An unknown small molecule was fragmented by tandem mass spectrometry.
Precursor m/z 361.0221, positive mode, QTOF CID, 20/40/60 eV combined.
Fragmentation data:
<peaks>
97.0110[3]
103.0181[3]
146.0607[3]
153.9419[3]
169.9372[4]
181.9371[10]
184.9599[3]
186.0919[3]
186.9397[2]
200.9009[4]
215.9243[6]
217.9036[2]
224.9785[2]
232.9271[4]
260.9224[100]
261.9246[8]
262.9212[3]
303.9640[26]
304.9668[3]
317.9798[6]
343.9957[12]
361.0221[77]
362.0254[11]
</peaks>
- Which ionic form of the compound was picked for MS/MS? [M+H]+
- What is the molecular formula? C13H17BrN2O3S
- Which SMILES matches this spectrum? CC1CN(C(=O)c2ccc(Br)c(S(C)(=O)=O)c2)CCN1
